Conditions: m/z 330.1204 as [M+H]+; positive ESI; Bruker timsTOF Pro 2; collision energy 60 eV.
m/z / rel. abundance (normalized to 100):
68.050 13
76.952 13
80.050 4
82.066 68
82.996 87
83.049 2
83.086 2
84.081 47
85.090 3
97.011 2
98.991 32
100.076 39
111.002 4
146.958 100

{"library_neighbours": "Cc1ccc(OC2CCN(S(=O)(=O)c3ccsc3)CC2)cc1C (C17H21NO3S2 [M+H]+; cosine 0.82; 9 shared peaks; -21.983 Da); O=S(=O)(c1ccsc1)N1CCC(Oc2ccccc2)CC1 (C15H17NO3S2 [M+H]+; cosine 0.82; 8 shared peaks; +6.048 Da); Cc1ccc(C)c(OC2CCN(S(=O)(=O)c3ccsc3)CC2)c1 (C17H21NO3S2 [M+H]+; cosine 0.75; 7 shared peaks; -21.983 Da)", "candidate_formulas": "C12H24FNO4S2 (+0.1 ppm), C15H23NO3S2 (+3.6 ppm), C12H19N5O4S (-8.1 ppm), C12H16F5N3O2 (-9.6 ppm); 52 CHNOPSFCl formulas within 10 ppm", "formula": "C15H23NO3S2", "diagnostic_ions": "84.081 = tetrahydropyridinium (piperidine type)", "groups": "sulfonamide, piperidine, thiophene", "smiles": "O=S(=O)(c1ccsc1)N1CCC(OCC2CCCC2)CC1"}
